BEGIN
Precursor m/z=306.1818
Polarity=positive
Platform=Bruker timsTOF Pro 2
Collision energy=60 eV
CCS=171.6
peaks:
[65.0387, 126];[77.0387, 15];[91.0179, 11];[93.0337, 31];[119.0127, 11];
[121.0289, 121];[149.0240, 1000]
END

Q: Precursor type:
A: [M+H]+
Q: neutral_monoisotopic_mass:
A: 305.1739
Q: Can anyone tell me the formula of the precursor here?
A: C16H24N3O3+
Q: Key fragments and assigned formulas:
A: 149.0240 C8H5O3+, 121.0289 C7H5O2+, 93.0337 C6H5O+, 65.0387 C5H5+
Q: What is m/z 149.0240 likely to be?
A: C8H5O3+
Q: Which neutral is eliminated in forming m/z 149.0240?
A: C8H19N3
Q: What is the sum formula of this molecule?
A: C16H23N3O3
Q: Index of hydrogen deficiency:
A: 7
Q: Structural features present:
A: amide, tertiary amine, benzene ring, piperazine
Q: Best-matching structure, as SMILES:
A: CC(CNC(=O)c1cccc2c1OCO2)N1CCN(C)CC1
